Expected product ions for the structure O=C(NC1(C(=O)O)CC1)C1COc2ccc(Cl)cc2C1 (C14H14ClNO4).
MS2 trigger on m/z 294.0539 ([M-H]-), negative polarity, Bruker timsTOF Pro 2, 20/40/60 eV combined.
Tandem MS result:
100.0400 100% | 110.0614 3% | 126.0196 6% | 140.0035 3% | 167.0265 63% | 192.0211 3% | 193.0057 8% | 250.0636 18% | 294.0532 40%
